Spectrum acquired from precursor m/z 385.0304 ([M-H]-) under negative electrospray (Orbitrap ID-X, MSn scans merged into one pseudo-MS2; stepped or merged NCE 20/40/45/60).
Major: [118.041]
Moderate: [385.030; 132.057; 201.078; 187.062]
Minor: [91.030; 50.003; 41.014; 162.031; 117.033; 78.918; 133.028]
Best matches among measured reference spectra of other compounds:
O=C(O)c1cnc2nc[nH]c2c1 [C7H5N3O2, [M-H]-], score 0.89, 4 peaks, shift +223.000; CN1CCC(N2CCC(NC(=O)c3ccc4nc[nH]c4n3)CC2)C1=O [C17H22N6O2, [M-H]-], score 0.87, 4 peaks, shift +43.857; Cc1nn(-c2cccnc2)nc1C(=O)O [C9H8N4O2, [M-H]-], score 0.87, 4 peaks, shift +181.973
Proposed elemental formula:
C17H15BrN4O2
What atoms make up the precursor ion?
C17H14BrN4O2-
Write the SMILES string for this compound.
O=C(c1ccc2[nH]cnc2n1)N1CCOC(c2ccc(Br)cc2)C1
